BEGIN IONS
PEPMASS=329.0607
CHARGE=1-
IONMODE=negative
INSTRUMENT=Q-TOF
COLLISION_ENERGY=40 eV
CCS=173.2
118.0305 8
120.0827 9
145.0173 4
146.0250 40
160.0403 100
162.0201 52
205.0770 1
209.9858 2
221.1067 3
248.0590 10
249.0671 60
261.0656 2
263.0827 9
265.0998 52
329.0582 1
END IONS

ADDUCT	[M-H]-
FORMULA	C16H14N2O4S
SMILES	CCc1ccccc1NS(=O)(=O)c1ccc2c(c1)C(=O)NC2=O
NAME	N-(2-ethylphenyl)-1,3-dioxo-2,3-dihydro-1H-isoindole-5-sulfonamide
